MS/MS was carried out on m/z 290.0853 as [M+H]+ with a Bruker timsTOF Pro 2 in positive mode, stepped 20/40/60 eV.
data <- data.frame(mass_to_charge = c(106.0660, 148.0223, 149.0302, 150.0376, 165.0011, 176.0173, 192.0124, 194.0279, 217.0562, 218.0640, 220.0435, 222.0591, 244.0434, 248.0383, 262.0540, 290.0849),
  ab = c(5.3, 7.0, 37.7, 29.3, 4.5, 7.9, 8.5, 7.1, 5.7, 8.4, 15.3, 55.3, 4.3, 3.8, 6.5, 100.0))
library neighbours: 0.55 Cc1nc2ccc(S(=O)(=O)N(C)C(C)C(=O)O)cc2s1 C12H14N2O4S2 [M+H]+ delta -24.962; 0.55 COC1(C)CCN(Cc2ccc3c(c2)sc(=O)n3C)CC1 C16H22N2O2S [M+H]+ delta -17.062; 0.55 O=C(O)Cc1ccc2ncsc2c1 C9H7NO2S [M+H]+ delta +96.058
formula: C15H15NO3S
fragments: 222.0591 C11H12NO2S+, 150.0376 C8H8NS+, 149.0302 C8H7NS+
smiles: C(=O)(Nc1ccc2sc(C(=O)OCC)cc2c1)C1CC1
